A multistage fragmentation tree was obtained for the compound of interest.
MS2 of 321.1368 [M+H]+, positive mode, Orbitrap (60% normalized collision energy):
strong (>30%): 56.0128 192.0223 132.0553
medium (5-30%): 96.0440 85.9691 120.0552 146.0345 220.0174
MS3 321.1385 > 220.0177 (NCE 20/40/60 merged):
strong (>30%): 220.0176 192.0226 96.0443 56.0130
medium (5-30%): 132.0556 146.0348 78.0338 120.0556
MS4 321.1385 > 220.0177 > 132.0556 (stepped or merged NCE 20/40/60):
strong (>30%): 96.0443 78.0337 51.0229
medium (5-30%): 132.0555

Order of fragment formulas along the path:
C15H21N4O2S+ -(C6H15N)-> C9H6N3O2S+
Elemental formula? C15H20N4O2S. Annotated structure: c1cccc2nc(SCC(=O)N(C(C)C)C(C)C)nc(=O)n12.
